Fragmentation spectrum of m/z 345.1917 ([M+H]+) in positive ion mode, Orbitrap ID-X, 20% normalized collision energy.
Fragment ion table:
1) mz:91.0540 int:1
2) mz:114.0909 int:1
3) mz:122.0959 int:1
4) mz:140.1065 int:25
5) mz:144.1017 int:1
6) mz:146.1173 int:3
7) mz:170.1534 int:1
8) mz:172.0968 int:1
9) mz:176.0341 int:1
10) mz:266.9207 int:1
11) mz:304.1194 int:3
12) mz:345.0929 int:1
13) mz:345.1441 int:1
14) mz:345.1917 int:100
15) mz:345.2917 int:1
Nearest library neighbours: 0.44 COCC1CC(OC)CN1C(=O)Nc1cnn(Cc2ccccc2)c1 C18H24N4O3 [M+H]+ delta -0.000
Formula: C18H24N4O3
SMILES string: CC1(c2cccc(NC(=O)CCC3CCNCC3)c2)NC(=O)NC1=O
